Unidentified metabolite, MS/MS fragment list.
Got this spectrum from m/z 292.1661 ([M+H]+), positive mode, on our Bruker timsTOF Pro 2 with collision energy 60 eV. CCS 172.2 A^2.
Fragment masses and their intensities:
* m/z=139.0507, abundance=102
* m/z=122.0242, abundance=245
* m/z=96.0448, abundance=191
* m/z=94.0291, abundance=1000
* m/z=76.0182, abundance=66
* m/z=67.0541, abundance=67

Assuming [M+H]+, subtracting the adduct gives 292.1661 - 1.0073 = 291.1588 Da for the neutral.
Accurate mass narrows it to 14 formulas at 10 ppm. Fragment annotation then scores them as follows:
C8H21N9OS -0.5 ppm, 96%
C15H21N3O3 +1.8 ppm, 100%
C9H22N7O2P +5.4 ppm, 81%
C13H18FN7 -6.7 ppm, 79%
C8H18FN9O2 +7.1 ppm, 81%
Result: C15H21N3O3 explains the most MS/MS signal at +1.8 ppm, RDBE 7.
Here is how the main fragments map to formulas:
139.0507 C6H7N2O2+, loss of C9H15NO
122.0242 C6H4NO2+, loss of C9H18N2O
96.0448 C5H6NO+, loss of C10H16N2O2
94.0291 C5H4NO+, loss of C10H18N2O2
76.0182 C5H2N+, loss of C10H20N2O3
67.0541 C5H7+, loss of C10H15N3O3
Product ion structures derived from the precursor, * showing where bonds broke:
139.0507 *NC(=O)c1cncc(O)c1
122.0242 *C(=O)c1cncc(O)c1
96.0448 *c1cncc(O)c1
94.0291 *c1cncc(O)c1
The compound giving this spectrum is 5-hydroxy-N-[(1R,2S)-2-(3-hydroxypyrrolidin-1-yl)cyclopentyl]pyridine-3-carboxamide, C15H21N3O3, SMILES O=C(NC1CCCC1N1CCC(O)C1)c1cncc(O)c1.
